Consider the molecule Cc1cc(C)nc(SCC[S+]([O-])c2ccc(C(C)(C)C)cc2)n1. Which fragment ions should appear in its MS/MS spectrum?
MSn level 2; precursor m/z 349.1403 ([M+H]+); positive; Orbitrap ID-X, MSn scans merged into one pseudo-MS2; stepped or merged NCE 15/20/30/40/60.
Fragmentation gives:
dominant (> 30 %): 67.029 / 167.064 [C8H11N2S+] / 349.140 [C18H25N2OS2+]
intermediate (5–30 %): 66.034 / 108.081 / 125.071 / 141.048 [C6H9N2S+] / 165.048 [C8H9N2S+] / 331.130 [C18H23N2S2+]
minor (≤ 5 %): 42.034 / 53.039 / 65.038 / 80.049 / 107.060 [C6H7N2+] / 124.021 [C6H6NS+] / 166.056 [C8H10N2S+]
